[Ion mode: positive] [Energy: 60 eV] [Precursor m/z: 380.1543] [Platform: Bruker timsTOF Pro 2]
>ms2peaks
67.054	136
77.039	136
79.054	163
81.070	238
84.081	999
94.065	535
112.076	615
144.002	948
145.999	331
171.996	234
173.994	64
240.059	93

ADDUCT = [M+H]+
FORMULA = C19H23ClFN3O2
SMILES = O=C(Nc1ccc(F)c(Cl)c1)C1CCN(C(=O)NC2CC3CC3C2)CC1
